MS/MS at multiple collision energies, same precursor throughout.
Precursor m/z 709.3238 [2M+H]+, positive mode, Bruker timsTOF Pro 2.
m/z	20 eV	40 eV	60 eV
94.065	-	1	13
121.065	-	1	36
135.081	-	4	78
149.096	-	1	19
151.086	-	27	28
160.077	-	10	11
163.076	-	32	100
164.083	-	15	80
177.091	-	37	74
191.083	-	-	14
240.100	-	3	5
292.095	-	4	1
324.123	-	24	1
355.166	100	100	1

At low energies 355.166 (C20H23N2O4+) dominates the spectrum; 163.076 (C10H11O2+) does so at high energies.
{"fragments": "355.166 C20H23N2O4+; 324.123 C19H18NO4+; 191.083 C10H11N2O2+; 177.091 C11H13O2+; 163.076 C10H11O2+; 160.077 C10H10NO+; 151.086 C8H11N2O+; 149.096 C10H13O+", "formula": "C20H22N2O4", "smiles": "C=CCc1cc(OC)ccc1OCC(=O)Nc1cccc(C(=O)NC)c1"}
